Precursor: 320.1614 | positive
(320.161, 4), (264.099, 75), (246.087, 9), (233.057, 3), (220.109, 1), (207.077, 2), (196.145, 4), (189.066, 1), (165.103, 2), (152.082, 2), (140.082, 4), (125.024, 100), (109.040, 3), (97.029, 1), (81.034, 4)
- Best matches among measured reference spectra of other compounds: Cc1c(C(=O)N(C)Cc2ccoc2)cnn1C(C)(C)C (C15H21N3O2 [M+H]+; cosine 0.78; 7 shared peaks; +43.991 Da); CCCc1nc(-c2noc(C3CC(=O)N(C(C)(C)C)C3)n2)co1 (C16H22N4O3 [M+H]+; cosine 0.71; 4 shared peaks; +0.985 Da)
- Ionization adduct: [M+H]+
- Which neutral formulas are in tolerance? C16H21N3O4 (+2.9 ppm), C16H24ClF2NO (+8.4 ppm), C7H20F3N9S (+8.4 ppm); 31 CHNOPSFCl formulas within 10 ppm
- Chemical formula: C16H21N3O4
- Top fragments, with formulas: 264.099 C12H14N3O4+, 246.087 C12H12N3O3+, 233.057 C11H9N2O4+, 196.145 C10H18N3O+, 140.082 C6H10N3O+, 125.024 C6H5O3+, 81.034 C5H5O+
- Which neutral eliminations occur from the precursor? C4H8 (butene) to 264.099
- Name: 5-{[1-(1-tert-butyl-5-methyl-1H-pyrazol-3-yl)-N-methylformamido]methyl}furan-2-carboxylic acid
- Putative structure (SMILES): Cc1cc(C(=O)N(C)Cc2ccc(C(=O)O)o2)nn1C(C)(C)C
- Instrument: Bruker timsTOF Pro 2
- Collision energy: 20 eV
- Collision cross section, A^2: 172.8
